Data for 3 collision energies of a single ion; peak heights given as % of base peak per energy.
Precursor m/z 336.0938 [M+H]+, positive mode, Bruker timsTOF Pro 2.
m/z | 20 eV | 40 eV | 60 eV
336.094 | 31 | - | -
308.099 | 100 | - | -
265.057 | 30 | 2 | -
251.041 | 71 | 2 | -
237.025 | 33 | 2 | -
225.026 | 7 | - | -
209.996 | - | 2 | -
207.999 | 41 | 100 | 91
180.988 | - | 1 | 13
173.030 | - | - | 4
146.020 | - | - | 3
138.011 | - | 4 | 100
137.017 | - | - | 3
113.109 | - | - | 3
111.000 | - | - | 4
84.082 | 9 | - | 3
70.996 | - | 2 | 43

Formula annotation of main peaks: 308.099 C15H19ClN3S+; 265.057 C13H14ClN2S+; 251.041 C12H12ClN2S+; 237.025 C11H10ClN2S+; 207.999 C10H7ClNS+. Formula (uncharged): C16H18ClN3OS. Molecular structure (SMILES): CC1C(=O)NCCCN1Cc1csc(-c2ccc(Cl)cc2)n1.
